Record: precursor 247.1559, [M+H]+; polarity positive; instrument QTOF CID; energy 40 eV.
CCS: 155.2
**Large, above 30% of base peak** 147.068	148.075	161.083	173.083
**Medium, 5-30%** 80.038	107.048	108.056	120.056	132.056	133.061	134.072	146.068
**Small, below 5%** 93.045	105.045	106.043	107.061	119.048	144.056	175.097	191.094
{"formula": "C13H18N4O", "precursor_ion": "C13H19N4O+", "smiles": "n1c(C)cc2c(N(CC=C)CCOC)nccn12"}
